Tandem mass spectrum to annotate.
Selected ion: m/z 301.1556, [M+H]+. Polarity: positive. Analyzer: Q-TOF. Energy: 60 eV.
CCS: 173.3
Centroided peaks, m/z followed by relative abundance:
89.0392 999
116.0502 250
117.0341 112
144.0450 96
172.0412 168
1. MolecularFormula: C17H20N2O3
2. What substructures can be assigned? amide, alcohol, benzene ring
3. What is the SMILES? CC1(O)CCCN(C(=O)c2ccc(-c3cnco3)cc2)CC1
